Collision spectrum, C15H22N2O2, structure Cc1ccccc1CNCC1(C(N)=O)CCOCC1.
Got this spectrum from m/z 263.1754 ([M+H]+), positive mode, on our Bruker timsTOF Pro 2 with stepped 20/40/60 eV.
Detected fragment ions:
- > 30 %: 105.0705 [C8H9+]
- 5–30 %: 77.0395 [C6H5+], 79.0552 [C6H7+], 103.0549 [C8H7+], 134.0970 [C9H12N+], 263.1758 [C15H23N2O2+]
- ≤ 5 %: 246.1491 [C15H20NO2+]
